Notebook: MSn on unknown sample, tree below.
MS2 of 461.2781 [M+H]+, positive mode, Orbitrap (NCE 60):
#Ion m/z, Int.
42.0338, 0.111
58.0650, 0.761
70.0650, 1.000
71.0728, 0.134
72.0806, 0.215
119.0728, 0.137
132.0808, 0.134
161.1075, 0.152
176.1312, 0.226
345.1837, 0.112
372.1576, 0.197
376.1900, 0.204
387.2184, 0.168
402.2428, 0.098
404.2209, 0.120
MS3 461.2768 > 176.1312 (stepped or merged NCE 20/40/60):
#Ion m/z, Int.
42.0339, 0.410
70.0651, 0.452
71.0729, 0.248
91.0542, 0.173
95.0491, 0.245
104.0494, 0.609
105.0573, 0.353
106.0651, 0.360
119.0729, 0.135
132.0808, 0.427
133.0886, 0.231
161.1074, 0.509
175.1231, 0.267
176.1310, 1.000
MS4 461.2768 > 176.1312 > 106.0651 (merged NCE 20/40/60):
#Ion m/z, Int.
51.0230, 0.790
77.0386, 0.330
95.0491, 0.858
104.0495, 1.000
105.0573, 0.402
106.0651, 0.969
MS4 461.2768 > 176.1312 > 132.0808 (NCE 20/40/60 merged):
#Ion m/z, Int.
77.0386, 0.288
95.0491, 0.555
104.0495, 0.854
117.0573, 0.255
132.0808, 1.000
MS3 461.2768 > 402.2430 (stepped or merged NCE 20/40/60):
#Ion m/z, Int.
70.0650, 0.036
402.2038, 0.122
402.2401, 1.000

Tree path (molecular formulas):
C25H33N8O+ -(C14H17N6O)-> C11H16N2+ -(C4H8N)-> C7H8N+
C25H33N8O+ -(C14H17N6O)-> C11H16N2+ -(C2H6N)-> C9H10N+
C25H33N8O+ -(C2H5NO)-> C23H28N7+
Molecular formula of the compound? C25H32N8O. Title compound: Milciclib. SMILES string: CNC(=O)c1nn(C)c2c1C(C)(C)Cc1cnc(Nc3ccc(N4CCN(C)CC4)cc3)nc1-2.
